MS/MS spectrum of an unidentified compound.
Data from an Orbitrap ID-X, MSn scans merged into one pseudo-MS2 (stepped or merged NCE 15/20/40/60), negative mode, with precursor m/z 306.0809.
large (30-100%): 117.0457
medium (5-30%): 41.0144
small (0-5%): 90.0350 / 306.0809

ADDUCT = [M-H]-
FORMULA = C16H13N5S
SMILES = c1ccc(Nc2nnc(Cn3cnc4ccccc43)s2)cc1
